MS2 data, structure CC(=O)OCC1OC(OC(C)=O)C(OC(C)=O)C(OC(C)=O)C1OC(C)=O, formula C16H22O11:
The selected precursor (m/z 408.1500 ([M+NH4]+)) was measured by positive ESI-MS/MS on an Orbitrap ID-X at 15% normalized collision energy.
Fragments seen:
Strong, >30%: 109.0283 [C6H5O2+], 169.0496 [C8H9O4+]. Medium, 5-30%: 127.0388 [C6H7O3+], 139.0389 [C7H7O3+], 211.0604 [C10H11O5+], 271.0817 [C12H15O7+], 331.1025 [C14H19O9+]. Weak, <5%: 265.1078.
